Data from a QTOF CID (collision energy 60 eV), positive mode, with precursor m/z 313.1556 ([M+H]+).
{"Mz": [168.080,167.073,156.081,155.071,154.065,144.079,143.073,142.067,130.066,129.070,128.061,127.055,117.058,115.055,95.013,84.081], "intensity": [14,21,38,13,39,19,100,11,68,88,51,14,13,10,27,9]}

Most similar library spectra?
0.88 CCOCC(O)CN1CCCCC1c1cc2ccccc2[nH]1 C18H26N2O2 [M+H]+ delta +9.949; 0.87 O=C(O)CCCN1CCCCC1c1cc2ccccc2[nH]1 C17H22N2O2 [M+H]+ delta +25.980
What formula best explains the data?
C18H20N2O3
What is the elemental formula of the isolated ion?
C18H21N2O3+
Peak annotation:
167.073 C12H9N+; 156.081 C11H10N+; 154.065 C11H8N+; 143.073 C10H9N+; 130.066 C9H8N+; 129.070 C10H9+; 128.061 C10H8+; 95.013 C5H3O2+
Substructure-indicative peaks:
130.066 = indolylmethyl (quinolinium)
Give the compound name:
1-[4-(1H-indol-3-yl)piperidine-1-carbonyl]cyclopropane-1-carboxylic acid
Top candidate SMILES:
O=C(O)C1(C(=O)N2CCC(c3c[nH]c4ccccc34)CC2)CC1
